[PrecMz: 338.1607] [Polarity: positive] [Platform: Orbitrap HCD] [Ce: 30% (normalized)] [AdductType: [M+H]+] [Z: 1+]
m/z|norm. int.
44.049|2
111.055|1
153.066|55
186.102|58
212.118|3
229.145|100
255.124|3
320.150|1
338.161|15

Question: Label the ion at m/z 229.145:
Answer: C13H17N4+
Question: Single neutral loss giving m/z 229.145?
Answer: C5H3NO2
Question: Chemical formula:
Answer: C18H19N5O2
Question: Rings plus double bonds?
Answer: 12
Question: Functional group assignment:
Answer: amide; pyridine; pyrazole
Question: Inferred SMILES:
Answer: C(CNC(=O)c1cnoc1C)n1nc(-c2ccccn2)cc1C1CC1
